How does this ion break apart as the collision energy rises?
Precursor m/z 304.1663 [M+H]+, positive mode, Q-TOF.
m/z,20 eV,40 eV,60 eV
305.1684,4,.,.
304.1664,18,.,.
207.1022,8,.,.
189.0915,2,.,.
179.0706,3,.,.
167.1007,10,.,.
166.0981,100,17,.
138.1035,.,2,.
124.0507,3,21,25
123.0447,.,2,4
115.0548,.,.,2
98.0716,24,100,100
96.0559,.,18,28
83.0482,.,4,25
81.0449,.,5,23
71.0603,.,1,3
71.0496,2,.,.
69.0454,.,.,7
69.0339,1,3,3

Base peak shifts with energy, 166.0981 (C8H12N3O+) first, then 98.0716 (C4H8N3+) at the top of the ramp.
Q: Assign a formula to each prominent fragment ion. 166.0981 C8H12N3O+, 124.0507 C5H6N3O+, 98.0716 C4H8N3+, 96.0559 C4H6N3+, 83.0482 C5H7O+, 81.0449 C4H5N2+. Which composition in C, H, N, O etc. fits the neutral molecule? C16H21N3O3. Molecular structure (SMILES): CCOc1ccccc1OCCCC(=O)Nc1ccnn1C.
